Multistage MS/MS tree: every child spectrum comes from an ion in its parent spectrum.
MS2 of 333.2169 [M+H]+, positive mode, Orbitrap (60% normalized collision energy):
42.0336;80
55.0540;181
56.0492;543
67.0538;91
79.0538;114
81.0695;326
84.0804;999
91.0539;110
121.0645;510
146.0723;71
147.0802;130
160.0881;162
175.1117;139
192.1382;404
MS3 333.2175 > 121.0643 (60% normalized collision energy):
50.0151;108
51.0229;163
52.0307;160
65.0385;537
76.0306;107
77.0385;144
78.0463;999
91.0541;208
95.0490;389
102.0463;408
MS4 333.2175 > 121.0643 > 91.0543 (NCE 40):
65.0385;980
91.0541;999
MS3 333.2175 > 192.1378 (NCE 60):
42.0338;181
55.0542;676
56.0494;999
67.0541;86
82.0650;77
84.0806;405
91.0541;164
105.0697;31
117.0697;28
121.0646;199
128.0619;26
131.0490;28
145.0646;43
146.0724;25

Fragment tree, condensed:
C19H29N2O3+ -(C11H20N2O2)-> C8H9O+ -(CH2O)-> C7H7+
C19H29N2O3+ -(C7H11NO2)-> C12H18NO+
FORMULA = C19H28N2O3
SMILES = C1(NC(=O)N2CCC(c3cccc(OC)c3)CC2)CCC(O)CC1
